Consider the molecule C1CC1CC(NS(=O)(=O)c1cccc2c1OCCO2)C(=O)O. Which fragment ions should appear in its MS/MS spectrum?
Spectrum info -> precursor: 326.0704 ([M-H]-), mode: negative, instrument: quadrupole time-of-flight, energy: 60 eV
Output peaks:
(77.9650,6) (79.0182,6) (91.0184,28) (92.0263,31) (94.0293,7) (107.0140,5) (108.0204,2) (109.0296,9) (122.0250,18) (135.0453,100) (169.9910,3) (188.0025,4)
Ion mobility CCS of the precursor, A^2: 169.1
